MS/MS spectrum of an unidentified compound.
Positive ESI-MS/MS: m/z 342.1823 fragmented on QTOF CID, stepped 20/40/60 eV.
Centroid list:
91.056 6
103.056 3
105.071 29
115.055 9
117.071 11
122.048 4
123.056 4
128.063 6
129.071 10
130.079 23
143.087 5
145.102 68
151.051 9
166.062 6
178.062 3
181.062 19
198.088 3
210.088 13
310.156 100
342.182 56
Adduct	[M+H]+
Formula	C19H23N3O3
Name	2-(2-methoxyethyl)-6-[2-(3-methylphenyl)pyrrolidine-1-carbonyl]-2,3-dihydropyridazin-3-one
Smiles	COCCn1nc(C(=O)N2CCCC2c2cccc(C)c2)ccc1=O
